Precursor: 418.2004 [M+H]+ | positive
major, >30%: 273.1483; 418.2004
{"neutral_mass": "417.1940", "formula": "C26H27NO4", "precursor_ion": "C26H28NO4+", "smiles": "CC1(C)CC(=O)C2=C(C1)OC1=C(C(=O)CC(C)(C)C1)C2c1cc2ccccc2[nH]c1=O", "instrument": "Orbitrap ID-X", "collision_energy": "NCE 20%"}
